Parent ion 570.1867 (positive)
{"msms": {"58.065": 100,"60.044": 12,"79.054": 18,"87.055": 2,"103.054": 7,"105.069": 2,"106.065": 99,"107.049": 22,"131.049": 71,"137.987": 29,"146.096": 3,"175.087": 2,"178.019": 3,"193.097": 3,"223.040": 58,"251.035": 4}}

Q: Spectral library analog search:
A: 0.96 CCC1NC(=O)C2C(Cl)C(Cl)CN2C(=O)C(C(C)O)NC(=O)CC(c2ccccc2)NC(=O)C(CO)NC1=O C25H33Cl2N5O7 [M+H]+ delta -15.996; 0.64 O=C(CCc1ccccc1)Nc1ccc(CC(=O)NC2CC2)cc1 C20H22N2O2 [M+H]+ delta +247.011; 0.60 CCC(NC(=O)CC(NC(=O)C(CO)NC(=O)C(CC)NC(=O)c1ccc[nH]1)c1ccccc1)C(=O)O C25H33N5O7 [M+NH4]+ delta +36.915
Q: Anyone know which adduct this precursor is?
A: [M+H]+
Q: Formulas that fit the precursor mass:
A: C26H28ClN7O6 (+0.8 ppm), C21H33FN3O12P (+1.5 ppm), C25H33Cl2N5O6 (-2.4 ppm); 284 CHNOPSFCl formulas within 5 ppm
Q: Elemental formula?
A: C25H33Cl2N5O6
Q: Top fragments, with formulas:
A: 79.054 C6H7+
Q: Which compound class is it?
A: Organic acids and derivatives > Peptidomimetics > Hybrid peptides
Q: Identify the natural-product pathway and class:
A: Amino acids and Peptides / Oligopeptides / Cyclic peptides
Q: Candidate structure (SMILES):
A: CCC1NC(=O)C2C(Cl)C(Cl)CN2C(=O)C(CC)NC(=O)CC(c2ccccc2)NC(=O)C(CO)NC1=O
Q: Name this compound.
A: actinc
Q: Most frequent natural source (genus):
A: Aster
Q: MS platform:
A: Orbitrap ID-X
Q: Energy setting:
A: NCE 60
